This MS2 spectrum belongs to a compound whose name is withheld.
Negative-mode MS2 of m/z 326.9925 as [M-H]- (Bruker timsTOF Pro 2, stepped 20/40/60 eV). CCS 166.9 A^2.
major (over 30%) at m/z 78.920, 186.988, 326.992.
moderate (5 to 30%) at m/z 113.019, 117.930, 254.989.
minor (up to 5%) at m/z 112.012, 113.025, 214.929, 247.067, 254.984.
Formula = C11H13BrN4OS
Smiles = Cc1cnc(NC(=O)c2[nH]nc(C(C)C)c2Br)s1
